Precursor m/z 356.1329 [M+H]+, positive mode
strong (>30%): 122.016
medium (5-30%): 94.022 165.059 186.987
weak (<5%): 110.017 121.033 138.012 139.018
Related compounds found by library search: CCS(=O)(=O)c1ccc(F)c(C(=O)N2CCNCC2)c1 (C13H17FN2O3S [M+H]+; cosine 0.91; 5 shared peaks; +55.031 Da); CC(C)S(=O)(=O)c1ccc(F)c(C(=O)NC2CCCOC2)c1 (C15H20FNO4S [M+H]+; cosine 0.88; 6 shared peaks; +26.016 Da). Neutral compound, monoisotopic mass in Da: 355.1254. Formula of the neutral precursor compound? C17H22FNO4S. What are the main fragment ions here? 186.987 C7H4FO3S+, 122.016 C7H3FO+, 94.022 C6H3F+. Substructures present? amide; sulfone; benzene ring; morpholine; aryl fluoride. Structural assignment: CC1COCCN1C(=O)c1cc(S(=O)(=O)C2CCCC2)ccc1F. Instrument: Bruker timsTOF Pro 2. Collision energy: 60 eV. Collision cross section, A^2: 185.1.
